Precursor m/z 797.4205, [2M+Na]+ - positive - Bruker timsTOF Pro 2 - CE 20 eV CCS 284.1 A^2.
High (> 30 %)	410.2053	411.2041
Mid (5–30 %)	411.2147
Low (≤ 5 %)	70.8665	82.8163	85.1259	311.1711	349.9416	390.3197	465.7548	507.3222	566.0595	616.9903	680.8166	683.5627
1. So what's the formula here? C21H29N3O4
